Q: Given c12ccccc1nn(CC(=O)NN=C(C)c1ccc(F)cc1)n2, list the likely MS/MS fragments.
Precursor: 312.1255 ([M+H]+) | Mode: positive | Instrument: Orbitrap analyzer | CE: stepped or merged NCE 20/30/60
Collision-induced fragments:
109.045 ... 40% [C7H6F+]
110.040 ... 7%
113.040 ... 4%
120.056 ... 10% [C6H6N3+]
121.045 ... 5% [C8H6F+]
122.040 ... 7% [C7H5FN+]
123.035 ... 7%
136.056 ... 24% [C8H7FN+]
151.067 ... 7% [C8H8FN2+]
165.082 ... 22% [C9H10FN2+]
193.077 ... 100% [C10H10FN2O+]
312.126 ... 42% [C16H15FN5O+]
